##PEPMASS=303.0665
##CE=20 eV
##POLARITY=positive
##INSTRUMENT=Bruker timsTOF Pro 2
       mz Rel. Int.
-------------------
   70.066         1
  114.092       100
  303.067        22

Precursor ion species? [M+H]+. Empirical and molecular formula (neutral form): C13H16Cl2N2O2. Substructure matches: amide, alcohol, tertiary amine, benzene ring, pyrrolidine, aryl chloride. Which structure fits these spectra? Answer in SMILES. O=C(Nc1cc(Cl)cc(Cl)c1)C1CCCN1CCO.
